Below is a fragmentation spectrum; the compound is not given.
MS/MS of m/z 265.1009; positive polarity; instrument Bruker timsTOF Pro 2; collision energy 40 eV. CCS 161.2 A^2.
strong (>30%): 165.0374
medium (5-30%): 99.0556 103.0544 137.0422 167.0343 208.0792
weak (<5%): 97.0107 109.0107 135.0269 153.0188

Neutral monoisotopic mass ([M+H]+): 265.1009 - 1.0073 = 264.0936 Da
At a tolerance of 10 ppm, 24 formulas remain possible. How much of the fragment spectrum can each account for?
C13H16N2O2S +1.4 ppm, 93%
C10H17FN2O3S -2.9 ppm, 20%
C8H17ClN6S +4.7 ppm, 81%
Formula C13H16N2O2S matches the most product ion signal (+1.4 ppm, 7 rings plus double bonds).
Here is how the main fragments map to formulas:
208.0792 C11H14NOS+, loss of C2H3NO
165.0374 C9H9OS+, loss of C4H8N2O
137.0422 C8H9S+, loss of C5H8N2O2
99.0556 C4H7N2O+, loss of C9H10OS
97.0107 C5H5S+, loss of C8H12N2O2
Substructures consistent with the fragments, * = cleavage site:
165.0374 *C(=O)c1csc2c1CCCC2
137.0422 *c1csc2c1CCCC2
99.0556 *N1CCNC(=O)C1
Formula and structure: C13H16N2O2S; O=C1CN(C(=O)c2csc3c2CCCC3)CCN1
